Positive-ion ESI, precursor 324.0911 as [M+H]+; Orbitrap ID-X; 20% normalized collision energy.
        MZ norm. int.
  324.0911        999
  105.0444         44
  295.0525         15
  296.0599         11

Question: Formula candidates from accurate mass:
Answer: C16H13N5OS (-0.8 ppm), C17H19Cl2NO (-1.7 ppm), C13H14FN5O2S (-4.3 ppm), C17H14N3O2P (+4.5 ppm); 30 CHNOPSFCl formulas within 5 ppm
Question: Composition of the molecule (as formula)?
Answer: C16H13N5OS
Question: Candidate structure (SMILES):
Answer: n1c(-c2ccccc2OCC)sc2nnc(-c3ccncc3)n12
